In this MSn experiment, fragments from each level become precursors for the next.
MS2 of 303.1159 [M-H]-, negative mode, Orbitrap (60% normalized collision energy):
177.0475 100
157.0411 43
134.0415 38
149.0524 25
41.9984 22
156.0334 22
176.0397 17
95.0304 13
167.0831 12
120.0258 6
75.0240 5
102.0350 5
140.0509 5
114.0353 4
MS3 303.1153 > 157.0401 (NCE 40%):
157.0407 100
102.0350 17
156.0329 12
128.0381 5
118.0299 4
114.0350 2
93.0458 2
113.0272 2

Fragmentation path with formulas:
C16H16FN2O3- -(C7H11FO2)-> C9H5N2O-
1. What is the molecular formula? C16H17FN2O3
2. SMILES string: CC1CC(C(=O)Nc2nc(-c3ccccc3F)co2)CCO1
